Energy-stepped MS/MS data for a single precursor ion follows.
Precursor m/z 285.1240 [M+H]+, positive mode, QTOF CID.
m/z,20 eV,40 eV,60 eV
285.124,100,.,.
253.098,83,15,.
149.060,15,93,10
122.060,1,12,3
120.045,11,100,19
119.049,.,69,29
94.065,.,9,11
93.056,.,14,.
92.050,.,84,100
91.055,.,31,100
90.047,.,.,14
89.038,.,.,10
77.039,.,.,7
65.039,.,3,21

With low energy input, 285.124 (C16H17N2O3+) is the prominent product ion; with high energy input, 92.050 (C6H6N+) is.
Can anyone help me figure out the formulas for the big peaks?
253.098 C15H13N2O2+, 149.060 C9H9O2+, 122.060 C7H8NO+, 120.045 C7H6NO+, 119.049 C8H7O+, 94.065 C6H8N+, 92.050 C6H6N+, 91.055 C7H7+
Elemental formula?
C16H16N2O3
What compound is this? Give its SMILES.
C(=O)(OC)c1cccc(CNC(=O)c2cccnc2C)c1
